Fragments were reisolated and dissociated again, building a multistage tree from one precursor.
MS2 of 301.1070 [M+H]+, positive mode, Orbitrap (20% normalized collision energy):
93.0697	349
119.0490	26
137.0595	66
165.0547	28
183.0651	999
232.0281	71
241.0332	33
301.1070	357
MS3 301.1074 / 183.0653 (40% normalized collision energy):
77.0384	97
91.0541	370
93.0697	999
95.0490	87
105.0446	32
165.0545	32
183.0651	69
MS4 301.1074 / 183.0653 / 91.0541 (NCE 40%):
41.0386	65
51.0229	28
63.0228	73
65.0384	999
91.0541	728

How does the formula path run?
C17H17O5+, minus C8H6O gives C9H11O4+, minus C2H4O4 gives C7H7+
Best-fit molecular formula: C17H16O5
Give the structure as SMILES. O=C(COC(=O)C1C2CC3OC(=O)C1C3C2)c1ccccc1
Substance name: 2-oxo-2-phenylethyl 2-oxohexahydro-2H-3,5-methanocyclopenta[b]furan-7-carboxylate
